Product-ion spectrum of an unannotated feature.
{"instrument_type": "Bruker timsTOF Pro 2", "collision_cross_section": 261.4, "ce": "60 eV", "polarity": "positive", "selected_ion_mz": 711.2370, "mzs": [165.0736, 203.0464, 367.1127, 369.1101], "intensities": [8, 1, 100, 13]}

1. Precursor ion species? [2M+Na]+
2. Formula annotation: C15H24N2O3S2
3. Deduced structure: CC(C)(NS(C)(=O)=O)C(=O)NCc1cc2c(s1)CCCCC2
4. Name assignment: N-({4H,5H,6H,7H,8H-cyclohepta[b]thiophen-2-yl}methyl)-2-methanesulfonamido-2-methylpropanamide
